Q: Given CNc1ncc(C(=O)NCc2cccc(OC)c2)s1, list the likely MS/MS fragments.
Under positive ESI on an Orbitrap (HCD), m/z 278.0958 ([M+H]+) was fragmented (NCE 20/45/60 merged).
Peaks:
42.0338	27 C2H4N+
58.9950	113
74.0058	357
91.0543	99 C7H7+
95.0493	25 C6H7O+
100.0091	259 C3H4N2S+
113.0169	37 C4H5N2S+
115.0323	730 C4H7N2S+
121.0647	248 C8H9O+
141.0115	88 C5H5N2OS+
174.0553	26
278.0960	999 C13H16N3O2S+
